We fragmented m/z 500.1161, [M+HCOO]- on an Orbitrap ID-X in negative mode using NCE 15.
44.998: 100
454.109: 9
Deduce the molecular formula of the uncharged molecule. C22H22ClN5O2S
Any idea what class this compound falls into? Organoheterocyclic compounds / Thienodiazepines
Which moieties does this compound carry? amide, benzene ring, morpholine, thiophene, aryl chloride
Any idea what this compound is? Apafant
Enter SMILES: Cc1nnc2n1-c1sc(CCC(=O)N3CCOCC3)cc1C(c1ccccc1Cl)=NC2
